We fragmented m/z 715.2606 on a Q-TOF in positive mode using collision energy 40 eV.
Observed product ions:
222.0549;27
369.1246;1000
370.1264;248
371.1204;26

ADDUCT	[2M+Na]+
NEUTRAL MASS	346.1351
FORMULA	C18H22N2O3S
PRECURSOR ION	C36H44N4NaO6S2+
GROUPS	carboxylic acid, amide, benzene ring, thiazole
SMILES	CC(C)(C)c1nc(CC(=O)NC(Cc2ccccc2)C(=O)O)cs1
